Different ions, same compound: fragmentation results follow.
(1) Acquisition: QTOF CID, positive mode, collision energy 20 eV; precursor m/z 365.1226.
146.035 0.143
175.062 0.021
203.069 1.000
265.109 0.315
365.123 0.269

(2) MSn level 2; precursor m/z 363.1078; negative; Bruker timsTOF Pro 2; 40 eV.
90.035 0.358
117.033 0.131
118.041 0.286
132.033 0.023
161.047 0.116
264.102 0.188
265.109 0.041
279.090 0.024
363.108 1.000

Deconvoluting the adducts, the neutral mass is 364.1153 from 365.1226 as [M+H]+, 364.1151 from 363.1078 as [M-H]-.
Molecular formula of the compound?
C17H15F3N4O2
Which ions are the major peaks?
from the [M+H]+ precursor, 203.069 C10H10F3O+
Structure, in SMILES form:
O=C(NCc1ccc(COCC(F)(F)F)cc1)c1ccc2[nH]nnc2c1
